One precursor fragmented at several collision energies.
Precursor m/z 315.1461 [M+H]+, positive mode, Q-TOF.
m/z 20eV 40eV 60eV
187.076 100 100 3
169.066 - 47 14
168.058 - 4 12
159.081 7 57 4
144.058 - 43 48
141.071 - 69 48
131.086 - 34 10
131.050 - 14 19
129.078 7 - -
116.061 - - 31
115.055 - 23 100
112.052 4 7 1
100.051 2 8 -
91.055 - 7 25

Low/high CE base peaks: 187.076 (C12H11O2+) / 115.055 (C9H7+).
{"fragments": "187.076 C12H11O2+, 169.066 C12H9O+, 168.058 C10H6N3+, 159.081 C11H11O+, 144.058 C8H6N3+, 141.071 C11H9+, 131.086 C10H11+, 131.050 C9H7O+", "formula": "C16H18N4O3", "smiles": "Nc1noc(CCNC(=O)C2CC23CCOc2ccccc23)n1"}
